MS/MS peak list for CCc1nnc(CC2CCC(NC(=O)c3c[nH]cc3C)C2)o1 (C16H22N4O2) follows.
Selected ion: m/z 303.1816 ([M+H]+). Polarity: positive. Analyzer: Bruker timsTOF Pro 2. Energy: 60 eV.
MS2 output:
80.0500   16
81.0702   3
108.0449   100
113.0715   12
140.1189   3
179.1185   9
CCS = 172.1
